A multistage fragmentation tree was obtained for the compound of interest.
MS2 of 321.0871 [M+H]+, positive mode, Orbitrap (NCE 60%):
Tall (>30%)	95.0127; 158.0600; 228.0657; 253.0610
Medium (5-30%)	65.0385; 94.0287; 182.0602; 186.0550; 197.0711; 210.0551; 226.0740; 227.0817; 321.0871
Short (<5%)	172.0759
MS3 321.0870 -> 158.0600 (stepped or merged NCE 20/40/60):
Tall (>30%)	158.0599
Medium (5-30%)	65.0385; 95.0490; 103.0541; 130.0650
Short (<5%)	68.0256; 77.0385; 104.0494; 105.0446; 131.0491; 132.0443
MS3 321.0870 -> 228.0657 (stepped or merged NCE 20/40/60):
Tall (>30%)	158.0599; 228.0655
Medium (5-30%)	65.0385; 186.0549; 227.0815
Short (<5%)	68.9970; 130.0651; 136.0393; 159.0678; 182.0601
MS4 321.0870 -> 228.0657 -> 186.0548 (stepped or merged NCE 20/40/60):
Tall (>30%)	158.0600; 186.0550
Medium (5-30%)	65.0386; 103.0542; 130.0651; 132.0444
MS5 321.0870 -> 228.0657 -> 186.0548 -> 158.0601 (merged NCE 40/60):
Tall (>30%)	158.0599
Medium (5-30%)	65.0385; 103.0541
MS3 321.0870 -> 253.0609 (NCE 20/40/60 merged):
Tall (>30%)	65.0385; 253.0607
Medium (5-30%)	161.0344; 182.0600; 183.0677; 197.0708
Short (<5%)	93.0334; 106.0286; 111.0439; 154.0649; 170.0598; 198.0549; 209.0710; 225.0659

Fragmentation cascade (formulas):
C18H13N2O4+ -(C8H5NO3)-> C10H8NO+
C18H13N2O4+ -(C4H4O)-> C14H9N2O3+
Q: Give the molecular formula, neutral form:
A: C18H12N2O4
Q: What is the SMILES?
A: O=C(Nc1ccc(-c2nc3ccccc3o2)c(O)c1)c1ccco1
Q: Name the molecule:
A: N-[4-(1,3-benzoxazol-2-yl)-3-hydroxyphenyl]-2-furamide
